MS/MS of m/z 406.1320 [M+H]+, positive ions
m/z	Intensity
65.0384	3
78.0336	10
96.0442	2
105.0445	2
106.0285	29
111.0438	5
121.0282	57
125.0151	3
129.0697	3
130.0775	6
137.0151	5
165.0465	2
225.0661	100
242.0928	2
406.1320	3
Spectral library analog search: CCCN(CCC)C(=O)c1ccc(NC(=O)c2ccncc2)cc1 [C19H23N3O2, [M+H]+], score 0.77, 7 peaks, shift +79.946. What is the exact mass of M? 405.1244. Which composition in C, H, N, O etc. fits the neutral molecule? C23H20ClN3O2. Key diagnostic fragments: 125.0151 = chlorobenzyl. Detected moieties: amide; benzene ring; pyridine; aryl chloride. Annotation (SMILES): c1cnccc1C(=O)Nc1ccc(C(=O)NCC2(c3ccc(Cl)cc3)CC2)cc1. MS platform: Orbitrap ID-X. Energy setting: merged NCE 20/30/60.
